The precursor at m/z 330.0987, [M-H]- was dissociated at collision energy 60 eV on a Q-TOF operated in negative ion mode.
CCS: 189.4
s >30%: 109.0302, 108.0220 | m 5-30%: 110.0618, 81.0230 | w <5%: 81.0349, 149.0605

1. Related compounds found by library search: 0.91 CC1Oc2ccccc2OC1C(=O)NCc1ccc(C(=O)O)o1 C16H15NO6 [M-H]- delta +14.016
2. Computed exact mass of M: 331.1056
3. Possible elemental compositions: C10H17N7O4S (-0.9 ppm), C17H17NO6 (+1.2 ppm), C11H18FN7S2 (+3.2 ppm), C11H18N5O5P (+4.3 ppm); 62 CHNOPSFCl formulas within 10 ppm
4. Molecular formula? C17H17NO6
5. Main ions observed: 110.0618 C6H8NO-; 109.0302 C6H5O2-; 108.0220 C6H4O2-
6. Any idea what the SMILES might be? Cc1oc(CNC(=O)C2Oc3ccccc3OC2C)cc1C(=O)O
7. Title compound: 2-methyl-5-{[(3-methyl-2,3-dihydro-1,4-benzodioxin-2-yl)formamido]methyl}furan-3-carboxylic acid
